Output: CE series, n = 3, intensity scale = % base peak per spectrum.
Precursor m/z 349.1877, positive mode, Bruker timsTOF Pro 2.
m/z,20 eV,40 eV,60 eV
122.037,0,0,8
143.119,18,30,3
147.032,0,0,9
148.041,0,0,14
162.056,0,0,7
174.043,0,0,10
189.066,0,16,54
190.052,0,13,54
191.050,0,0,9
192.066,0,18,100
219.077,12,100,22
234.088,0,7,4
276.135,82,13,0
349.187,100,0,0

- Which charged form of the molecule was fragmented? [M+H]+
- Key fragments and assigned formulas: 276.135 C14H18N3O3+, 219.077 C11H11N2O3+, 189.066 C10H9N2O2+, 143.119 C7H15N2O+
- Assigned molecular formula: C17H24N4O4
- Suggested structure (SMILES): CCNC(=O)CN(CC)Cc1nc2cc(OC)c(OC)cc2c(=O)[nH]1
- Compound: 2-{[(6,7-dimethoxy-4-oxo-3,4-dihydroquinazolin-2-yl)methyl](ethyl)amino}-N-ethylacetamide
